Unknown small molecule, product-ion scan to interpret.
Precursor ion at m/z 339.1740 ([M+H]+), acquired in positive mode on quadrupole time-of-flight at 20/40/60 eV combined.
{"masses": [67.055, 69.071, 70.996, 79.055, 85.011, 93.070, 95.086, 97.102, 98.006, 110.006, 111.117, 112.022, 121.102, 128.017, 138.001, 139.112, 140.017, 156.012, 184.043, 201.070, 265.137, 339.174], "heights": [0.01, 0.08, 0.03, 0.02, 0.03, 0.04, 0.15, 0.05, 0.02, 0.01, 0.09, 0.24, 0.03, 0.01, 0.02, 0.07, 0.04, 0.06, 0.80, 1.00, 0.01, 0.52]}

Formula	C17H26N2O3S
Smiles	CCOC(=O)Cc1csc(CNC(=O)CC2CCCCC2C)n1
Name	ethyl 2-(2-{[2-(2-methylcyclohexyl)acetamido]methyl}-1,3-thiazol-4-yl)acetate
